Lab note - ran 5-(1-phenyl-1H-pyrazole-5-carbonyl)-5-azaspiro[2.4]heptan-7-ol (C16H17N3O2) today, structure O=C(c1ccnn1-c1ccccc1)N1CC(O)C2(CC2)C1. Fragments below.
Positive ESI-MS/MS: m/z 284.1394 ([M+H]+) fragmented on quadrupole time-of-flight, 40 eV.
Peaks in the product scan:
(89.0399 4)
(116.0504 18)
(130.0297 5)
(142.0534 5) C9H6N2+
(143.0609 5) C9H7N2+
(144.0451 8)
(145.0415 4) C8H5N2O+
(171.0565 100) C10H7N2O+
